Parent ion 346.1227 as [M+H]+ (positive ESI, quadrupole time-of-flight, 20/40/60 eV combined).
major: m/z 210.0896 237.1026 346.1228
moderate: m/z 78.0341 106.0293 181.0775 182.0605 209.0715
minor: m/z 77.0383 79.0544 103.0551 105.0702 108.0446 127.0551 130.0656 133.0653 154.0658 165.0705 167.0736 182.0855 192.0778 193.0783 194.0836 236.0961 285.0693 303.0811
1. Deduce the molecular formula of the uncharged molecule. C17H19N3O3S
2. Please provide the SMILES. CN(C)S(=O)(=O)c1ccc2c(c1)N(C(=O)c1cccnc1)CCC2
